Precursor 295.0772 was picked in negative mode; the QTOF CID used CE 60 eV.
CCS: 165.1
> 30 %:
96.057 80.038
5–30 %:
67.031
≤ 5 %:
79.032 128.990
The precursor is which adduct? [M-H]-
Q: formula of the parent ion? C13H13ClFN4O-
Which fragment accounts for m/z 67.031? C3H3N2-
Interpret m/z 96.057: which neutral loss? C9H7ClFNO
Neutral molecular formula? C13H14ClFN4O
Which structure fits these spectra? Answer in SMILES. CC(NC(=O)NCc1cc[nH]n1)c1ccc(Cl)c(F)c1
